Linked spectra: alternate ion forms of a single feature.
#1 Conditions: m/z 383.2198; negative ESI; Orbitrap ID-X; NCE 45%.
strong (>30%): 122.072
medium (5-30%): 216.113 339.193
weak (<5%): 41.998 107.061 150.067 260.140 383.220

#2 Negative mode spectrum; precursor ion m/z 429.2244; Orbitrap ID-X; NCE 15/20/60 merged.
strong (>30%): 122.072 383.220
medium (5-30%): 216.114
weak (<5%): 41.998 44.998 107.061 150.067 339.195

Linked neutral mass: 384.2271 from 383.2198 as [M-H]-; 384.2262 from 429.2244 as [M+HCOO]-
What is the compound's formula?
C20H28N6O2
Can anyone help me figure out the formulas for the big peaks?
from the [M+HCOO]- precursor, 383.220 C20H27N6O2-; 216.114 C12H14N3O-; 122.072 C6H8N3-
Inferred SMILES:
n1nn(C2CCN(C(=O)c3n[nH]c4c3CC(C)OC4C)CC2)c2c1CCCC2
